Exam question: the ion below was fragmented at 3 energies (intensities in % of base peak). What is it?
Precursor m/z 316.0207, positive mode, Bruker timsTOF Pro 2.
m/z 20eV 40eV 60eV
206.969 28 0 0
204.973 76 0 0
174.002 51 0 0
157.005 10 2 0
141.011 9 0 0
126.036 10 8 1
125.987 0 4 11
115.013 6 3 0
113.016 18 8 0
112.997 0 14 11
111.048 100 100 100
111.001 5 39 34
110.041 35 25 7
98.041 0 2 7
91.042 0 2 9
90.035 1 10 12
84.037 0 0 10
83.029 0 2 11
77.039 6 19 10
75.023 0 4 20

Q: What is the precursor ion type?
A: [M+H]+
Q: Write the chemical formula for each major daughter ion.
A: 204.973 C7H6ClO3S+, 174.002 C6H5FNO2S+, 125.987 C6H3ClO+, 113.016 C6H6Cl+, 110.041 C6H5FN+, 77.039 C6H5+, 75.023 C6H3+
Q: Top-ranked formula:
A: C13H11ClFNO3S
Q: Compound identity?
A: 5-chloro-N-(2-fluorophenyl)-2-methoxybenzene-1-sulfonamide
Q: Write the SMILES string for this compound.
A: COc1ccc(Cl)cc1S(=O)(=O)Nc1ccccc1F
